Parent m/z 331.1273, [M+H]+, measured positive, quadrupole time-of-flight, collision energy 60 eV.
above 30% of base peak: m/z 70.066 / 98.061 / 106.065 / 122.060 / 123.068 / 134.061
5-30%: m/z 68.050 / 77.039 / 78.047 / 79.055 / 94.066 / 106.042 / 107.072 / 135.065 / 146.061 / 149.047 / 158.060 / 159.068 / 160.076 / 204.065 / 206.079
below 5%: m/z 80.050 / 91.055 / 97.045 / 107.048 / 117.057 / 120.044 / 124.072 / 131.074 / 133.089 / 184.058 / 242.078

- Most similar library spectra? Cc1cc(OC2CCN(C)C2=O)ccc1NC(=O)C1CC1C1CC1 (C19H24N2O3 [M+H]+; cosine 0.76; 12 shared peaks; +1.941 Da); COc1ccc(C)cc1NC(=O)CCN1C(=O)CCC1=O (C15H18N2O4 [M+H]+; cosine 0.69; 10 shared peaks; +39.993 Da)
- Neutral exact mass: 330.1191
- Molecular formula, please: C15H17F3N2O3
- Annotate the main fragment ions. 123.068 C7H9NO+; 122.060 C7H8NO+; 98.061 C5H8NO+
- Are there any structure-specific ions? 77.039 = phenyl; 70.066 = pyrrolinium (proline/pyrrolidine immonium)
- What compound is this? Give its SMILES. Cc1ccc(NC(=O)C2CC(=O)N(C)C2)c(OCC(F)(F)F)c1
